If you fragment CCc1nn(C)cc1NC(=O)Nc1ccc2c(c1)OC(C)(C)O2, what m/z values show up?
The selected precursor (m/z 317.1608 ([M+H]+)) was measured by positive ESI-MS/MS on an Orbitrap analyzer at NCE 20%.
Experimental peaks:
mass:317.161; relInt:100
mass:152.082; relInt:90
mass:166.086; relInt:49
mass:126.103; relInt:9
mass:108.044; relInt:9
mass:207.113; relInt:7
